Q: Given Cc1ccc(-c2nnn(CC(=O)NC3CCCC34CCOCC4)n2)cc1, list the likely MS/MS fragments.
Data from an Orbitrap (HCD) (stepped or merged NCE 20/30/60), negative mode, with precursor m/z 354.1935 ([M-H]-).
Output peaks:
[116.050, 100];[173.082, 35] [C9H9N4-];[159.067, 15] [C8H7N4-];[118.066, 12] [C8H8N-]
